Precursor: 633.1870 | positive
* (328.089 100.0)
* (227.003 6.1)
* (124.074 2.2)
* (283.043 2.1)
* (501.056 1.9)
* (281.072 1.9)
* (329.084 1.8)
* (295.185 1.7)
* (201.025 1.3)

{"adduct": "[2M+Na]+", "neutral_mass": "305.0987", "formula": "C12H14F3N3O3", "smiles": "O=C(Nc1cc(C(F)(F)F)c[nH]c1=O)NC1CCOCC1", "name": "1-(oxan-4-yl)-3-[2-oxo-5-(trifluoromethyl)-1,2-dihydropyridin-3-yl]urea", "instrument": "Bruker timsTOF Pro 2", "collision_energy": "stepped 20/40/60 eV"}
